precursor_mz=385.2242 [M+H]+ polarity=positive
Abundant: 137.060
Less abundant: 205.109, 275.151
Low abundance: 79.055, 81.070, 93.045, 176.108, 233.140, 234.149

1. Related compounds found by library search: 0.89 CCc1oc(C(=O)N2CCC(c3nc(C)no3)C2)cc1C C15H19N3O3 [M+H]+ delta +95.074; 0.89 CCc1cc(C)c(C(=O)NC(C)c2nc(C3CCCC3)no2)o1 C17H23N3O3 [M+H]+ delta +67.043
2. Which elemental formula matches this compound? C21H28N4O3
3. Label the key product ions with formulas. 275.151 C14H19N4O2+, 205.109 C10H13N4O+, 137.060 C8H9O2+
4. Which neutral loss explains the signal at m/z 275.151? C7H10O
5. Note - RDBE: 10
6. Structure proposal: CCc1cc(C)c(C(=O)N2CCCC(N(Cc3cncnc3)C(C)=O)CC2)o1
7. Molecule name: N-[1-(5-ethyl-3-methylfuran-2-carbonyl)azepan-4-yl]-N-[(pyrimidin-5-yl)methyl]acetamide
8. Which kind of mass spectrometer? Bruker timsTOF Pro 2
9. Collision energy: 40 eV
10. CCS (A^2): 192.8
